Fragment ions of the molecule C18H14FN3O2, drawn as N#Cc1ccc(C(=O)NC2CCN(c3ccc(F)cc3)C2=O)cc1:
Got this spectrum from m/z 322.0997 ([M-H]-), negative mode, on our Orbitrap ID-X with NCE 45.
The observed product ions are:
40.0188 6 (C2H2N-), 41.9979 8 (CNO-), 82.0294 6 (C4H4NO-), 102.0342 100 (C7H4N-), 110.0405 10 (C6H5FN-), 163.0667 29 (C9H8FN2-), 171.0553 36 (C10H7N2O-), 199.0500 8 (C11H7N2O2-), 219.0567 18
